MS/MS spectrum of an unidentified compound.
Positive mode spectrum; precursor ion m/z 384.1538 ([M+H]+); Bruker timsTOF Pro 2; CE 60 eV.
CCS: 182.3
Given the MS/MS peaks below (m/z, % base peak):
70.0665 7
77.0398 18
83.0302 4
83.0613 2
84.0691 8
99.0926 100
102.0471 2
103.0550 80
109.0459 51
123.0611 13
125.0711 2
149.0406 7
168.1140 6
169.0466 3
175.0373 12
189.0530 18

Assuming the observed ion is [M+H]+, M is 384.1538 - 1.0073 = 383.1465 Da.
100 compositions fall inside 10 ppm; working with C18H20F3N3O3 (+2.2 ppm; RDBE 9).
Taking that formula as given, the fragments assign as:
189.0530 C9H8F3O+, loss of C9H13N3O2
175.0373 C8H6F3O+, loss of C10H15N3O2
99.0926 C5H11N2+, loss of C13H10F3NO3
84.0691 C4H8N2+, loss of C14H13F3NO3
70.0665 C4H8N+, loss of C14H13F3N2O3
These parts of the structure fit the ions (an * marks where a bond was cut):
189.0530 *CCc1ccccc1OC(F)(F)F
175.0373 *Cc1ccccc1OC(F)(F)F
99.0926 *CN1CCN(*)CC1
84.0691 *N1CCN(*)CC1
Taken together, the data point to O=C(CCc1ccccc1OC(F)(F)F)N1CCN(Cc2ccon2)CC1 (C18H20F3N3O3).
